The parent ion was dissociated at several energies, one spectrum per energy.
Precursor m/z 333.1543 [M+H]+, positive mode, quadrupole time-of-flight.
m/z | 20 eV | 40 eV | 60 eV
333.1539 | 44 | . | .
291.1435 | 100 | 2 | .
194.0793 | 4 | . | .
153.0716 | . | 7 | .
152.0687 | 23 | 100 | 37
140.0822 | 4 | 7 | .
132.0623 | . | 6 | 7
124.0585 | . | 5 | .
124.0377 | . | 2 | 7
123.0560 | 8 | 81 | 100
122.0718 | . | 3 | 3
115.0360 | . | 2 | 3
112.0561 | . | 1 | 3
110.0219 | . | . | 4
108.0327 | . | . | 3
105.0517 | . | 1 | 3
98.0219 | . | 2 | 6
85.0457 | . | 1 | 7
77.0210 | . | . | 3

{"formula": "C14H19F3N4O2", "smiles": "C1(C(F)(F)F)CCC(NC(=O)c2cc(CC)n[nH]2)CN1C(C)=O"}
